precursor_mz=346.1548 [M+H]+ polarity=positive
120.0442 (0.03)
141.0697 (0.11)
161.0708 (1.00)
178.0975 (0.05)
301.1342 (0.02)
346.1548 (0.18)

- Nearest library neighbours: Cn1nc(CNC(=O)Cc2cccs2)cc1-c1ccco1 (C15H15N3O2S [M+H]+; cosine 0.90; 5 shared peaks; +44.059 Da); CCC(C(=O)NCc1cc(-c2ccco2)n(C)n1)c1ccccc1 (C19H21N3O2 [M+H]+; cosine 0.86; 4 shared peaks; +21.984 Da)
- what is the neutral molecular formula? C21H19N3O2
- Fragment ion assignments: 178.0975 C9H12N3O+; 161.0708 C9H9N2O+; 141.0697 C11H9+
- 2D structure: Cn1nc(CNC(=O)Cc2cccc3ccccc23)cc1-c1ccco1
- Which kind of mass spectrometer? Orbitrap ID-X
- Which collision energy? merged NCE 20/30/60
